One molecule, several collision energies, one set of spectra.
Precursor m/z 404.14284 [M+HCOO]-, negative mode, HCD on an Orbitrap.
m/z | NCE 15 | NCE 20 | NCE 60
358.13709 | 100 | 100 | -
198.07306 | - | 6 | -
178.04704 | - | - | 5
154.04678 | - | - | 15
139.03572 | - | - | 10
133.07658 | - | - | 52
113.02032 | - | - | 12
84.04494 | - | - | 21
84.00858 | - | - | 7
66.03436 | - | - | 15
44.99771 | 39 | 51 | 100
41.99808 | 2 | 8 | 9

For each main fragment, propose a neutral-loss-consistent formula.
358.13709 C19H18F2N3O2-, 154.04678 C8H6F2N-, 133.07658 C8H9N2-, 113.02032 C6H3F2-, 84.04494 C4H6NO-, 66.03436 C4H4N-
Write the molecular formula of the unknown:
C19H19F2N3O2
2D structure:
N1(C(=O)Nc2ccc3c(n2)CCC3)CC(O)CC1c1ccc(F)c(F)c1
